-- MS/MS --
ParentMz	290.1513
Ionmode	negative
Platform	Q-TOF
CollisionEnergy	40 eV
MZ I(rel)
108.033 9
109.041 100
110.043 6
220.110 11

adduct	[M-H]-
neutral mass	291.1583
precursor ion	C15H20N3O3-
formula	C15H21N3O3
rdbe	7
smiles	CCCC(=O)N1CCCCC1C(=O)Nc1cnccc1O
